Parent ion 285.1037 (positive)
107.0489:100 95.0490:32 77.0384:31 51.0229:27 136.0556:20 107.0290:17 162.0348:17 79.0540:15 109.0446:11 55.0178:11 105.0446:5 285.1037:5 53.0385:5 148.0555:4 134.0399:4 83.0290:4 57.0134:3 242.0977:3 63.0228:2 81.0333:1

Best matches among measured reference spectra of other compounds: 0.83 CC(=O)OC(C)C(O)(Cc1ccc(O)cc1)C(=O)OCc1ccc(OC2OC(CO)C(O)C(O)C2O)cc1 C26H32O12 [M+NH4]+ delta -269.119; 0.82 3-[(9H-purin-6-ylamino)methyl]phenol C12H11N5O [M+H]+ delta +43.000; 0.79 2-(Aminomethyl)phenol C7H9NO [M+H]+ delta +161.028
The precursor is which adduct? [M+H]+
Formula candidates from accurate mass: C10H21ClN2O3S (+1.0 ppm), C16H13FN2O2 (+1.1 ppm), C10H19Cl2FN4 (-2.3 ppm), C11H14ClFN6 (+4.1 ppm); 16 CHNOPSFCl formulas within 5 ppm
What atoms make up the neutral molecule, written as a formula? C16H13FN2O2
Can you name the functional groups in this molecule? amide; phenol; benzene ring; indole; aryl fluoride
Structure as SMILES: O=C(NCc1cccc(O)c1)c1cc2cc(F)ccc2[nH]1
Instrument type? Orbitrap ID-X, MSn scans merged into one pseudo-MS2
Energy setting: stepped or merged NCE 20/30/40/60
